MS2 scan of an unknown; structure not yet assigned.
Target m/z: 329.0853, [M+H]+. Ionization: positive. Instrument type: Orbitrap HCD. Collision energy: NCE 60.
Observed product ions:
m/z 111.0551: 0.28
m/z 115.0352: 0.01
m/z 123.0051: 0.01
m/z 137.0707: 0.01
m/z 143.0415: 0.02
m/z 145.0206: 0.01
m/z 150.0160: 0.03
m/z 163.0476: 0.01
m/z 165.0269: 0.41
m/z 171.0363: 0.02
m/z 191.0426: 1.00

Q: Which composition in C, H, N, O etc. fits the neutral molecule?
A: C13H11F3N4O3
Q: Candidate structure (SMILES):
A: CC(C(=O)Nc1ncccc1O)n1nc(C(F)(F)F)ccc1=O
